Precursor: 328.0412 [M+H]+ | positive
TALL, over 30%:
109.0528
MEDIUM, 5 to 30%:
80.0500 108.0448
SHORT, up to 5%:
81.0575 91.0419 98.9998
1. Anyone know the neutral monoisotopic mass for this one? 327.0332
2. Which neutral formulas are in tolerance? C8H13ClF3NO7 (+2.0 ppm), C14H14ClNO4S (+2.2 ppm), C11H13Cl2F2N3O2 (-4.2 ppm); 90 CHNOPSFCl formulas within 10 ppm
3. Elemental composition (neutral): C14H14ClNO4S
4. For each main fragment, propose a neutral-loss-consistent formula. 109.0528 C6H7NO+; 108.0448 C6H6NO+; 80.0500 C5H6N+
5. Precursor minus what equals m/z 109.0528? C8H8ClO3S
6. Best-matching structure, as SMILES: CCOc1ccc(Cl)cc1S(=O)(=O)Nc1ccccc1O
7. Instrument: Bruker timsTOF Pro 2
8. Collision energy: 60 eV
9. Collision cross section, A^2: 167.7
